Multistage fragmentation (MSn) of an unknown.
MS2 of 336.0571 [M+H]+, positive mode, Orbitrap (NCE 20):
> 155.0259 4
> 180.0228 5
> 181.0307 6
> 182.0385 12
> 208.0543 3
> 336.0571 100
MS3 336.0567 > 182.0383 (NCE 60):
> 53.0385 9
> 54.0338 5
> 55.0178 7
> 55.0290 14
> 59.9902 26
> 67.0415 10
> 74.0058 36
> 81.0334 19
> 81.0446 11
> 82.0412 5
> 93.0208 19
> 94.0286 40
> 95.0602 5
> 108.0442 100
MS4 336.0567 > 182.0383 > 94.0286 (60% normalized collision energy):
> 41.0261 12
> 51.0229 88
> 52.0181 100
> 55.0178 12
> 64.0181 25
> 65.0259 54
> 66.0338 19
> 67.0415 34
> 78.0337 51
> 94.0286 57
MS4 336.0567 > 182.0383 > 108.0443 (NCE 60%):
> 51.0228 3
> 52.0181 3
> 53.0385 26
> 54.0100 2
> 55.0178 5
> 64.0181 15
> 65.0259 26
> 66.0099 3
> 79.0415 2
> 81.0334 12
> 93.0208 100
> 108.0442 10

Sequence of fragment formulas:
C15H15ClN3O2S+ -(C8H7ClO)-> C7H8N3OS+
- Molecular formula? C15H14ClN3O2S
- Can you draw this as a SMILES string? Cn1c(SCCOc2ccc(Cl)cc2)nnc1-c1ccco1
